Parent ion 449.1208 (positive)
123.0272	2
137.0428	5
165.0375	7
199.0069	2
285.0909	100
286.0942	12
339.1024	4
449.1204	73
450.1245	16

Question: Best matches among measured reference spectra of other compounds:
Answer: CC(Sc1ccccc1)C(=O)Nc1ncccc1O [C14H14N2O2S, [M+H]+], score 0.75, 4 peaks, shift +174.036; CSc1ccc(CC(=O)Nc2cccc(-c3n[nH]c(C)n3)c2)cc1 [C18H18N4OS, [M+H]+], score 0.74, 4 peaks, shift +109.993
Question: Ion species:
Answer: [M+H]+
Question: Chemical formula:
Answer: C21H24N2O5S2
Question: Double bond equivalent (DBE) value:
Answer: 11
Question: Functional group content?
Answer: amide; sulfonamide; thioether; benzene ring; piperazine
Question: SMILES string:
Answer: O=C(CCSc1ccccc1)N1CCN(S(=O)(=O)c2ccc3c(c2)OCCO3)CC1
Question: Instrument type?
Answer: Bruker timsTOF Pro 2
Question: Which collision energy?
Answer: 20 eV
Question: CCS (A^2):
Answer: 204.9
